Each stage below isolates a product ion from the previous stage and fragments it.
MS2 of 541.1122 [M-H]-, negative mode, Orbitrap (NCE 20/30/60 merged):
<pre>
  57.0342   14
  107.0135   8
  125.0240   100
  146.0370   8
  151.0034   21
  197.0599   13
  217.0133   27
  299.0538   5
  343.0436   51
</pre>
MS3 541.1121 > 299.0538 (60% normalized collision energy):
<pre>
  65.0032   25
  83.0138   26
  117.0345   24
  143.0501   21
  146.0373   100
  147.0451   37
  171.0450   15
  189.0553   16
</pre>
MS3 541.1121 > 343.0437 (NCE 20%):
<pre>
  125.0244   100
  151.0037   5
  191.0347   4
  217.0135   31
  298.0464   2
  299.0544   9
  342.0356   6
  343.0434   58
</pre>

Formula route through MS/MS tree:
C30H21O10- -(C14H10O4)-> C16H11O6-
C30H21O10- -(C13H10O2)-> C17H11O8-
Q: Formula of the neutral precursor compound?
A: C30H22O10
Q: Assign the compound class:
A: Chalcones and dihydrochalcones
Q: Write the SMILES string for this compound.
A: c1cc(O)ccc1C(c1ccc(O)cc1)C(C(=O)c1c(O)cc(O)cc1O)c1coc2cc(O)cc(O)c2c1=O
Q: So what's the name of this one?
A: Chamaechromone
